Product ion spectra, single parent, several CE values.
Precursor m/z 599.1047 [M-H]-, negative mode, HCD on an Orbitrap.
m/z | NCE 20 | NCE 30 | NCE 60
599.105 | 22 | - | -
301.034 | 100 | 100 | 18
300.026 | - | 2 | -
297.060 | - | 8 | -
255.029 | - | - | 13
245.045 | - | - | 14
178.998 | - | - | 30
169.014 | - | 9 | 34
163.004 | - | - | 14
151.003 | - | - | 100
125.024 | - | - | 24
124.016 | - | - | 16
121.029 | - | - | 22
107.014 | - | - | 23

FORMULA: C28H24O15
CLASS: Phenylpropanoids and polyketides > Flavonoids > Flavonoid glycosides
SMILES: CC1OC(Oc2c(-c3ccc(O)c(O)c3)oc3cc(O)cc(O)c3c2=O)C(O)C(OC(=O)c2cc(O)c(O)c(O)c2)C1O
NAME: 3''-Galloylquercitrin
